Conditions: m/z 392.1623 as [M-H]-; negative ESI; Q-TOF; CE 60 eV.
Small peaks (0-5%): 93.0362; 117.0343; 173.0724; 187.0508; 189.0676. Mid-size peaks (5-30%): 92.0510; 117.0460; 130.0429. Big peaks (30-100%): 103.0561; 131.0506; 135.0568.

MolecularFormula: C22H23N3O4
Structure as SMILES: CCN(CCC(=O)Nc1ccc(C(N)=O)cc1)C(=O)C1=Cc2ccccc2OC1
